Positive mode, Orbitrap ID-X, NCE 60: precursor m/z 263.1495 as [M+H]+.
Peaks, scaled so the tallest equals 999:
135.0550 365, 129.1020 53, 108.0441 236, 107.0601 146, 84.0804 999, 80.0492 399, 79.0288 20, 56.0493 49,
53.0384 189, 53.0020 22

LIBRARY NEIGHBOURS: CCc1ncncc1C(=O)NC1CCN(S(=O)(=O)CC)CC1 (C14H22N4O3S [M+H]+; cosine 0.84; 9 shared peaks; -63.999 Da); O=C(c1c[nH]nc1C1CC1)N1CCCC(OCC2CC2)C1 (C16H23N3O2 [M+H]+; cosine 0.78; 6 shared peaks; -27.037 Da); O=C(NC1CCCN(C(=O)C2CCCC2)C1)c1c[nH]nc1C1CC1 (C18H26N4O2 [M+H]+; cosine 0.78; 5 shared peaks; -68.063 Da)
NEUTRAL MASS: 262.1430
FORMULA: C13H18N4O2
PRECURSOR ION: C13H19N4O2+
SMILES: CCc1ncncc1C(=O)NC1CCCCNC1=O
